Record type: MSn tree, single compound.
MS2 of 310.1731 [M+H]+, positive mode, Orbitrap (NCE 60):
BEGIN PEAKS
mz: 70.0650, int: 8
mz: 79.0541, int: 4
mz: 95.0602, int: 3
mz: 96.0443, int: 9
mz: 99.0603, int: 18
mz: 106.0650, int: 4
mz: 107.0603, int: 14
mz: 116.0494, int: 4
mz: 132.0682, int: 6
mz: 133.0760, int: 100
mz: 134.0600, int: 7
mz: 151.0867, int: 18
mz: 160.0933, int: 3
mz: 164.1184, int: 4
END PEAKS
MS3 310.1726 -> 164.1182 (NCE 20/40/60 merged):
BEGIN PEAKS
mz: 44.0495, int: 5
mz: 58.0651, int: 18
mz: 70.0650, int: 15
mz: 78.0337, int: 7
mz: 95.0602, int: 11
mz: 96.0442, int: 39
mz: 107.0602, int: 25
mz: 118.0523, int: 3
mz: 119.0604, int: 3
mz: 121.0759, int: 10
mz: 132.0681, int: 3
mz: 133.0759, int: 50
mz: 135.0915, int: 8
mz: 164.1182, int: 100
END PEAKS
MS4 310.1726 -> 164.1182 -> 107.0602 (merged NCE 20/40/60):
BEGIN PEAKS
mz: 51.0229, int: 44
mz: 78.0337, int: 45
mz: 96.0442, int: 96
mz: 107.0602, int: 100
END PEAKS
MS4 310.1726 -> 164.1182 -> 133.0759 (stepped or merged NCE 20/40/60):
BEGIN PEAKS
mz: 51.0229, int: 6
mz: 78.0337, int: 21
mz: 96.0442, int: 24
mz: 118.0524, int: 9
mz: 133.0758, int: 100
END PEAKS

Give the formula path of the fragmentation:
C16H22F2N3O+ -(C7H8F2O)-> C9H14N3+ -(C3H7N)-> C6H7N2+
C16H22F2N3O+ -(C7H8F2O)-> C9H14N3+ -(CH5N)-> C8H9N2+
1. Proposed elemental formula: C16H21F2N3O
2. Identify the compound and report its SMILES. CN(C(=O)C1CCC(F)(F)CC1)C1CN(c2ccccn2)C1
